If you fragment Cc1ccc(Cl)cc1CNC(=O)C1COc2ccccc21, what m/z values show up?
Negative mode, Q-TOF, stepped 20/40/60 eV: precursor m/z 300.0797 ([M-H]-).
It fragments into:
Mz: [93.0349, 117.0351, 119.0508, 133.0298, 300.0802]
i: [0.03, 0.06, 1.00, 0.13, 0.16]
label: ["C6H5O-", "C8H5O-", "C8H7O-", "C8H5O2-", "C17H15ClNO2-"]
Collision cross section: 172.4
